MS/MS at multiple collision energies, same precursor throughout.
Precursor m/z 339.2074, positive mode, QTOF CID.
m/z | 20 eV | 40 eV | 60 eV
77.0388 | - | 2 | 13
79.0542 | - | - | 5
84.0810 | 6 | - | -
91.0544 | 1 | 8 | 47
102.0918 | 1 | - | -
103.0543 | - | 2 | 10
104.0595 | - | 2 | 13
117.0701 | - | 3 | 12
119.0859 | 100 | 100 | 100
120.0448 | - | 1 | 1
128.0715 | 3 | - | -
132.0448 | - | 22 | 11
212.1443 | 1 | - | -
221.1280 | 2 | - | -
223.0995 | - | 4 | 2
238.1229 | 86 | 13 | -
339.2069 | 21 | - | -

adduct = [M+H]+
fragments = 238.1229 C16H16NO+, 132.0448 C8H6NO+, 119.0859 C9H11+, 117.0701 C9H9+, 103.0543 C8H7+, 91.0544 C7H7+, 77.0388 C6H5+
formula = C21H26N2O2
smiles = Cc1ccc(C)c(CNc2ccccc2C(=O)N2CCCC(O)C2)c1
